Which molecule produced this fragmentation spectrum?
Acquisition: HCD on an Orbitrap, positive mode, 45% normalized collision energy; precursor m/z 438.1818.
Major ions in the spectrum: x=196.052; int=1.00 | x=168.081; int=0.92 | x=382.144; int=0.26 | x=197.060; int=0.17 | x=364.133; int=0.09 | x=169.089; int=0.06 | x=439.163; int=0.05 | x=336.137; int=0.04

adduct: [M+H]+
formula: C27H23N3O3
smiles: CN(Cc1cccc(-c2ccncc2)c1)C(=O)Oc1ccc(-c2ccc(C(N)=O)cc2)cc1
